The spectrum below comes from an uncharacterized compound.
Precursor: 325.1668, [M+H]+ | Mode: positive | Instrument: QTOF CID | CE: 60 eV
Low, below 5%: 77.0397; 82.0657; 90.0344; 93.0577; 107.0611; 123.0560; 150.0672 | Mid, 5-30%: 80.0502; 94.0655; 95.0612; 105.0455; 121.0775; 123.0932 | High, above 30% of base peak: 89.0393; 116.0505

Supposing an [M+H]+ ion, M works out to 325.1668 - 1.0073 = 324.1595 Da.
formula_candidates=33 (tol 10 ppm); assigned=C18H20N4O2; error=+2.8 ppm; rdbe=11
Product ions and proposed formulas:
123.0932 C7H11N2+, loss of C11H10N2O2
121.0775 C7H9N2+, loss of C11H12N2O2
116.0505 C8H6N+, loss of C10H15N3O2
95.0612 C5H7N2+, loss of C13H14N2O2
89.0393 C7H5+, loss of C11H16N4O2
Output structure CC1Cc2c(nn(C)c2C(=O)NCc2cccc(C#N)c2)C(C)O1, formula C18H20N4O2.
